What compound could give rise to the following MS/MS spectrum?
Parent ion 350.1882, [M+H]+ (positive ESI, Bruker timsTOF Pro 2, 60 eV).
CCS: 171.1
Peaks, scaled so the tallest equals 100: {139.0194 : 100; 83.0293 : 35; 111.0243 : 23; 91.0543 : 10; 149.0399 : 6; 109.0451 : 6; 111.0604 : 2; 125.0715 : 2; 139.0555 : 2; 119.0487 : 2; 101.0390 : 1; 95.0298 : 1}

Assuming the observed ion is [M+H]+, M is 350.1882 - 1.0073 = 349.1809 Da.
Of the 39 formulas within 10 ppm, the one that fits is C18H24FN3O3 (+2.2 ppm, RDBE 8).
Breaking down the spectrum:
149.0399 C9H6FO+, loss of C9H19N3O2
139.0194 C7H4FO2+, loss of C11H21N3O
111.0243 C6H4FO+, loss of C12H21N3O2
91.0543 C7H7+, loss of C11H18FN3O3
83.0293 C5H4F+, loss of C13H21N3O3
Top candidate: (3aR,7aS)-5-(2-ethoxy-3-fluorobenzoyl)-1-(propan-2-yl)-octahydro-1H-imidazo[4,5-c]pyridin-2-one, C18H24FN3O3, SMILES Fc1cccc(C(=O)N2CCC3C(C2)NC(=O)N3C(C)C)c1OCC
